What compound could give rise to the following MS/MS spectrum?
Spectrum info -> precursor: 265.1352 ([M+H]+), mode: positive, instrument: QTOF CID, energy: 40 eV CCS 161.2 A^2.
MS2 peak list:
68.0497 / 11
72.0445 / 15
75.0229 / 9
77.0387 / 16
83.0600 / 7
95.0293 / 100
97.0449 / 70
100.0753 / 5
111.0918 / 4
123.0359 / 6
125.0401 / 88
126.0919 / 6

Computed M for [M+H]+: 265.1352 - 1.0073 = 264.1279
Within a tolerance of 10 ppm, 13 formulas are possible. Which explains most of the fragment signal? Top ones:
C7H17FN8S -0.6 ppm, 96%
C14H17FN2O2 +2.0 ppm, 100%
C7H14F2N8O +7.8 ppm, 96%
Fragment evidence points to C14H17FN2O2; deviation +2.0 ppm, 7 rings plus double bonds.
MS2 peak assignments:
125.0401 C7H6FO+, loss of C7H12N2O
97.0449 C6H6F+, loss of C8H12N2O2
95.0293 C6H4F+, loss of C8H14N2O2
77.0387 C6H5+, loss of C8H13FN2O2; phenyl
75.0229 C6H3+, loss of C8H15FN2O2
72.0445 C3H6NO+, loss of C11H12FNO
68.0497 C4H6N+, loss of C10H12FNO2
Structure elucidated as C(#N)C(C)CN(CC)C(=O)COc1ccc(F)cc1; its formula is C14H17FN2O2.
